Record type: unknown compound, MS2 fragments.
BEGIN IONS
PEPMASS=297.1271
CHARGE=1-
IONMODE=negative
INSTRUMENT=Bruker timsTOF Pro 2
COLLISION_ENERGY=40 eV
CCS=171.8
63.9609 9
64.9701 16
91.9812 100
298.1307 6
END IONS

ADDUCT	[M-H]-
FORMULA	C14H22N2O3S
SMILES	c1cccc(CS(=O)(=O)NCC(C)N2CCOCC2)c1
NAME	N-[2-(morpholin-4-yl)propyl]-1-phenylmethanesulfonamide
